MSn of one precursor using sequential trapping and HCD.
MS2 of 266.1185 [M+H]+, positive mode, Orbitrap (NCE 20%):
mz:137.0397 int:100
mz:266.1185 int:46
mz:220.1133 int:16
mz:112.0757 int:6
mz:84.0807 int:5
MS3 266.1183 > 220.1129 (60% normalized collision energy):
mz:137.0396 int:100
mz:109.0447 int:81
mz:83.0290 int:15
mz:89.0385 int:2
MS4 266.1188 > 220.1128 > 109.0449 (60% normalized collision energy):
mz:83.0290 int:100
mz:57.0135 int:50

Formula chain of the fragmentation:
C14H17FNO3+ -(CH2O2)-> C13H15FNO+ -(C6H9NO)-> C7H6F+
formula: C14H16FNO3
smiles: Cc1ccc(C(=O)N2CCC(C)(C(=O)O)C2)c(F)c1
